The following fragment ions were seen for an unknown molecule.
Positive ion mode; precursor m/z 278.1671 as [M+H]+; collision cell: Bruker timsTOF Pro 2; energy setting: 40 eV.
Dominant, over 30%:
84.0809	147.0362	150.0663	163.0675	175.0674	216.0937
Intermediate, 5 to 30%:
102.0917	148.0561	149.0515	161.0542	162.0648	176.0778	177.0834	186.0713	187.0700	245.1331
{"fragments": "216.0937 C12H11FN3+; 163.0675 C9H8FN2+; 147.0362 C8H4FN2+", "formula": "C15H20FN3O", "rdbe": "7", "groups": "alcohol, tertiary amine, aniline nitrogen, nitrile, benzene ring, piperazine, aryl fluoride", "smiles": "CC(O)CN1CCN(c2cccc(F)c2C#N)CC1C"}
